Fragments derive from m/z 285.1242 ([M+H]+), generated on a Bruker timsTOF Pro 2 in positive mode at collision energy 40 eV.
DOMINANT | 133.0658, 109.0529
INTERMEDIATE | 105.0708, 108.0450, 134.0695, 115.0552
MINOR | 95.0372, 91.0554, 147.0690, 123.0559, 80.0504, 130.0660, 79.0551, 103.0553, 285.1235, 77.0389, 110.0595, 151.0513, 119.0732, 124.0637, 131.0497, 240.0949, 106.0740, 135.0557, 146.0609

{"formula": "C16H16N2O3", "smiles": "c1ncc(O)cc1CNC(=O)C1OCCc2ccccc21"}
